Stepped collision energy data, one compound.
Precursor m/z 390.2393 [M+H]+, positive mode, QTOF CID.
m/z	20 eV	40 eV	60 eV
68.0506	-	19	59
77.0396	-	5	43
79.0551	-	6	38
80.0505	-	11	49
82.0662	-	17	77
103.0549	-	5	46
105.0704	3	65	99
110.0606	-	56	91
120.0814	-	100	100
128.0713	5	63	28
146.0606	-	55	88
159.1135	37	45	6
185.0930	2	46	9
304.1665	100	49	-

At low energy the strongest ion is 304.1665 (C16H22N3O3+), but at high energy 120.0814 (C8H10N+) outgrows it.
Label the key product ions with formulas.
304.1665 C16H22N3O3+; 185.0930 C8H13N2O3+; 159.1135 C7H15N2O2+; 146.0606 C9H8NO+; 128.0713 C6H10NO2+; 120.0814 C8H10N+; 110.0606 C6H8NO+; 105.0704 C8H9+
Suggest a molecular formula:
C21H31N3O4
Identify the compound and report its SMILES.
CNC(=O)CC1CN(C(=O)NCc2cccc(COC3CCCC3)c2)CC1O
